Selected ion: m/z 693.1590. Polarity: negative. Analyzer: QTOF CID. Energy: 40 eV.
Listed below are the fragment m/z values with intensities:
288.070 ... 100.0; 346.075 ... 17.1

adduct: [2M-H]-
formula: C17H17NO5S
precursor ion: C34H33N2O10S2-
fragments: 346.075 C17H16NO5S-, 288.070 C15H14NO3S-
rdbe: 10
name: 2-{4-[(2,3-dihydro-1H-inden-5-yl)sulfamoyl]phenoxy}acetic acid
smiles: O=C(O)COc1ccc(S(=O)(=O)Nc2ccc3c(c2)CCC3)cc1
